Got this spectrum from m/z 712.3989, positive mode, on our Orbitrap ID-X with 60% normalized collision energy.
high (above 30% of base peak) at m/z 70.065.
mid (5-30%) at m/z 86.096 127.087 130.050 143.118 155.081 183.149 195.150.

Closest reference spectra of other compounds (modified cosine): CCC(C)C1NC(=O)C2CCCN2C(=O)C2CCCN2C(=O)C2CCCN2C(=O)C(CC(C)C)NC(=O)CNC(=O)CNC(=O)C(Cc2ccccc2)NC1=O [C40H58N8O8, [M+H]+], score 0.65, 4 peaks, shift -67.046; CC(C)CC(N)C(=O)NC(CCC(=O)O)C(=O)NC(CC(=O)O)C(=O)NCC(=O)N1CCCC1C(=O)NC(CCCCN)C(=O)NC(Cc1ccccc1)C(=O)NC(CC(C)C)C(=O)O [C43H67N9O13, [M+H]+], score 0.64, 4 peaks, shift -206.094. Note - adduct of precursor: [M+H]+. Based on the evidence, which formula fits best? C31H53N9O10. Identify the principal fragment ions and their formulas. 127.087 C6H11N2O+, 86.096 C5H12N+, 70.065 C4H8N+. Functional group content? carboxylic acid; amide; primary amine; pyrrolidine. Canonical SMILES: C(=O)(CNC(=O)C(C)NC(=O)C(NC(=O)CNC(=O)C(CC(C)C)NC(=O)C1CCCN1C(=O)CN)C(C)CC)NC(CCC(N)=O)C(=O)O. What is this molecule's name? Gplgiagq.
